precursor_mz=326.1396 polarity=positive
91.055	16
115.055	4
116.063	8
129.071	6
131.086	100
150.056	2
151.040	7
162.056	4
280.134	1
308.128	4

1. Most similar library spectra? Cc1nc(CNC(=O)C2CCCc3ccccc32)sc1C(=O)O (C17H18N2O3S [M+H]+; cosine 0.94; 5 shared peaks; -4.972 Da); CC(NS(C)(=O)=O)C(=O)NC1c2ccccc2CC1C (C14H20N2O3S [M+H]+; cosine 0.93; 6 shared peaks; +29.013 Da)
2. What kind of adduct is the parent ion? [M+H]+
3. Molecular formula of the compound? C19H19NO4
4. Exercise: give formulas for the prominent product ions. 308.128 C19H18NO3+, 162.056 C9H8NO2+, 151.040 C8H7O3+, 131.086 C10H11+, 129.071 C10H9+, 116.063 C9H8+, 115.055 C9H7+, 91.055 C7H7+
5. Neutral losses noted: H2O (water) to 308.128
6. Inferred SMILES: COc1cc(NC(=O)C2(c3cccc(C)c3)CC2)ccc1C(=O)O
7. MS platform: Bruker timsTOF Pro 2
8. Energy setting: 40 eV
9. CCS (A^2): 184.1
